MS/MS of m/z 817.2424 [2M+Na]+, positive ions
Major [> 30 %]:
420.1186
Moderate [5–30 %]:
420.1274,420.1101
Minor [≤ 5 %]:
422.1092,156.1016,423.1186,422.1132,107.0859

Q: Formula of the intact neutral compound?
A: C21H23N3OS2
Q: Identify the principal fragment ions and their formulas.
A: 420.1186 C21H23N3NaOS2+
Q: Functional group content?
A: amide, tertiary amine, benzene ring, thiophene, thiazole
Q: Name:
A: 1-(2-benzyl-1,3-thiazole-4-carbonyl)-4-[(thiophen-2-yl)methyl]-1,4-diazepane
Q: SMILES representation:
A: O=C(c1csc(Cc2ccccc2)n1)N1CCCN(Cc2cccs2)CC1
Q: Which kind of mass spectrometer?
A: Bruker timsTOF Pro 2
Q: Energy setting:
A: 60 eV
Q: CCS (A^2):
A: 273.5
